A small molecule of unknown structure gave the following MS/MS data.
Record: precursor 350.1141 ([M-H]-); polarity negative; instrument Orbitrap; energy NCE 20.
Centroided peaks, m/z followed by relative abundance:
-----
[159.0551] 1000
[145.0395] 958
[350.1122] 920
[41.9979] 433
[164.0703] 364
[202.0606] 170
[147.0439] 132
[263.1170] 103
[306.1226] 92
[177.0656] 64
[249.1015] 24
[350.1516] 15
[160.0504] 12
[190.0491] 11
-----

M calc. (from [M-H]-): 350.1141 + 1.0073 = 351.1214 Da
The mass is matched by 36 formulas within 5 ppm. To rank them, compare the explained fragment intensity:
C19H17N3O4 -1.5 ppm, 100%
C12H17N9O2S -3.5 ppm, 96%
C10H19FN7O4P -1.8 ppm, 95%
C14H18ClN7O2 +0.9 ppm, 94%
C13H18N7O3P +1.4 ppm, 94%
Of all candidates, C19H17N3O4 explains the product ions best (-1.5 ppm, RDBE 13).
Fragment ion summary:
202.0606 C10H8N3O2-, loss of C9H8O2
164.0703 C9H10NO2-, loss of C10H6N2O2
159.0551 C9H7N2O-, loss of C10H9NO3
145.0395 C8H5N2O-, loss of C11H11NO3
41.9979 CNO-, loss of C18H16N2O3; cyanate
Everything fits C(c1ccccc1)C(NC(=O)Cn1cnc2ccccc2c1=O)C(=O)O, a C19H17N3O4 molecule.
Stereochemistry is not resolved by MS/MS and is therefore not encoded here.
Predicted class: Carboxylic acids and derivatives / Amino acids, peptides, and analogues
